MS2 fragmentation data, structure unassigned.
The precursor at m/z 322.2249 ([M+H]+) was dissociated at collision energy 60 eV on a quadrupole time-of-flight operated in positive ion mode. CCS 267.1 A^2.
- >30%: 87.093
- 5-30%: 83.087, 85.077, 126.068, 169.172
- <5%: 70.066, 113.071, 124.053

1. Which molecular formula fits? C16H27N5O2
2. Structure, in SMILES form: COc1nn(C)cc1NC(=O)N1CCN(C2CCCCC2)CC1
